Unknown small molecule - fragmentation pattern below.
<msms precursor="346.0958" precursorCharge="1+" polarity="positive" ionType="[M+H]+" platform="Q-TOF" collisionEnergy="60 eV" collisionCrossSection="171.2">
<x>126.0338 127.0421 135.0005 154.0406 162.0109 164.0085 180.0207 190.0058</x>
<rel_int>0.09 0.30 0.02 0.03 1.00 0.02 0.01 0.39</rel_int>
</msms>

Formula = C17H16ClN3O3
Smiles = O=C1COC2CCN(C(=O)c3cc(Cl)cc4cccnc34)CC2N1
Name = rac-(4aR,8aS)-6-(6-chloroquinoline-8-carbonyl)-octahydro-2H-pyrido[4,3-b][1,4]oxazin-3-one
